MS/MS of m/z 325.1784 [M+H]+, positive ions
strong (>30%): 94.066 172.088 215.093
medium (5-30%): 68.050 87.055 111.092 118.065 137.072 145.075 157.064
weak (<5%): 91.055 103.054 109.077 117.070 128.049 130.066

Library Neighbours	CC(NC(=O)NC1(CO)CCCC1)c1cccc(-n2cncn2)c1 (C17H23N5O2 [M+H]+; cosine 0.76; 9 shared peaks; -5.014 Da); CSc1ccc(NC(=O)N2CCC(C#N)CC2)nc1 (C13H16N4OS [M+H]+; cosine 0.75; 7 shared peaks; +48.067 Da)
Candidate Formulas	C19H23F3O (+3.2 ppm), C19H26F2S (-3.7 ppm), C17H20N6O (+3.9 ppm), C9H21F5N6O (+4.4 ppm); 32 CHNOPSFCl formulas within 10 ppm
Formula	C17H20N6O
Rdbe	11
Smiles	CC(NC(=O)NCCn1cccc1)c1cccc(-n2cncn2)c1
Instrument	Bruker timsTOF Pro 2
Collision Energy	40 eV
Ccs	172.4
